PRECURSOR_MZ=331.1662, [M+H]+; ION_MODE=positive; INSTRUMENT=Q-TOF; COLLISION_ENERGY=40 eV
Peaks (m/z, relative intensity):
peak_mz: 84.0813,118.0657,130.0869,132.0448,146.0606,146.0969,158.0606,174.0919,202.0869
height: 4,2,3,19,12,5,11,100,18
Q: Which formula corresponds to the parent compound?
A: C18H22N2O4
Q: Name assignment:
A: 1-[3-(2-oxo-1,2,3,4-tetrahydroquinolin-3-yl)propanoyl]piperidine-2-carboxylic acid
Q: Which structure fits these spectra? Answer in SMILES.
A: O=C1Nc2ccccc2CC1CCC(=O)N1CCCCC1C(=O)O
